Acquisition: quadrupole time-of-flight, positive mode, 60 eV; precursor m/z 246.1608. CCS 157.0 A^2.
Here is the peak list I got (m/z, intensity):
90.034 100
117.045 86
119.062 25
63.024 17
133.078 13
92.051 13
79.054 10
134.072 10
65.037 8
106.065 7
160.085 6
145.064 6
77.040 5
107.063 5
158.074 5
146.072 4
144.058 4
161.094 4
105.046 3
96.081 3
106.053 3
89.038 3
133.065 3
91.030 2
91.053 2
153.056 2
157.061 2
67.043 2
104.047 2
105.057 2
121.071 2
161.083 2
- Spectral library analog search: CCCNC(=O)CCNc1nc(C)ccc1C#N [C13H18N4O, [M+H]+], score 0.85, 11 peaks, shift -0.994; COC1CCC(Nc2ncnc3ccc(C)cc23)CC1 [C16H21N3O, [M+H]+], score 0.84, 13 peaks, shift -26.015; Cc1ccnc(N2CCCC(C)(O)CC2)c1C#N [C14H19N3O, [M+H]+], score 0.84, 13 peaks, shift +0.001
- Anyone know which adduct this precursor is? [M+H]+
- How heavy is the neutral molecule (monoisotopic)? 245.1528
- Which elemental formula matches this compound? C14H19N3O
- Structure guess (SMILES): Cc1ccc(N2CCCC(C)(O)CC2)nc1C#N
